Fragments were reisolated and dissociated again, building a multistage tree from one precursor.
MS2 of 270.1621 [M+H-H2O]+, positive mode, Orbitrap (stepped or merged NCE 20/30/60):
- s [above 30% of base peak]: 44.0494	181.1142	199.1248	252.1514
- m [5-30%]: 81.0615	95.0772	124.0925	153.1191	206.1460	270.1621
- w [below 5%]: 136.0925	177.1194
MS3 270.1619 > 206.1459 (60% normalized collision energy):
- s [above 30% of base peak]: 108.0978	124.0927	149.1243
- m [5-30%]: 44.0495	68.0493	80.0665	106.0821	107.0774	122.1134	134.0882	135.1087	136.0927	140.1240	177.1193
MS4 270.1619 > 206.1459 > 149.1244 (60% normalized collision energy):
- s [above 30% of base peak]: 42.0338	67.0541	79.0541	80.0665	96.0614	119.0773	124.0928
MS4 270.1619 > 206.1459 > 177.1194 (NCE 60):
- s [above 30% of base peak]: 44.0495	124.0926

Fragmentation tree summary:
C11H21BN3O4+ -(CH4O3)-> C10H17BN3O+ -(C2H3NO)-> C8H14BN2+
C11H21BN3O4+ -(CH4O3)-> C10H17BN3O+ -(CH3N)-> C9H14BN2O+
Formula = C11H22BN3O5
Smiles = CC(N)C(=O)N1CC(CCCB(O)O)C(N)(C(=O)O)C1
Name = Numidargistat
